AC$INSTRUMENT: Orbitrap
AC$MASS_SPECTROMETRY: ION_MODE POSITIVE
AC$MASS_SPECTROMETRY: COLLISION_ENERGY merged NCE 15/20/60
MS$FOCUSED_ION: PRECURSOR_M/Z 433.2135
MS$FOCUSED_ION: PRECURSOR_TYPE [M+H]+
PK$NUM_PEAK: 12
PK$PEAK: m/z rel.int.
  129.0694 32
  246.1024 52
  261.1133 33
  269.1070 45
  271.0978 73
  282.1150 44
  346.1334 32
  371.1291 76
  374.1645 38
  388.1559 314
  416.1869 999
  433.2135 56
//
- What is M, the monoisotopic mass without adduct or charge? 432.2062
- Formula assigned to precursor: C27H25N6+
- Which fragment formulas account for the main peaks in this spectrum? 416.1869 C27H22N5+; 388.1559 C25H18N5+; 371.1291 C25H15N4+; 271.0978 C17H11N4+; 246.1024 C16H12N3+
- Suggest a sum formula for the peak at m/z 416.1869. C27H22N5+
- Which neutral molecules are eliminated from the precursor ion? H3N (ammonia) to 416.1869
- Molecular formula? C27H24N6
- In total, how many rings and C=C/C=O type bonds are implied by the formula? 19
- Which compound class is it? Pyridines and derivatives / Phenylpyridines
- Identify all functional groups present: primary amine; aniline nitrogen; benzene ring; pyridine; imidazole
- Putative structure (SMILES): Nc1ncccc1-c1nc2ccc(-c3ccccc3)nc2n1-c1ccc(C2(N)CCC2)cc1
- Identify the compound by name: miransertib
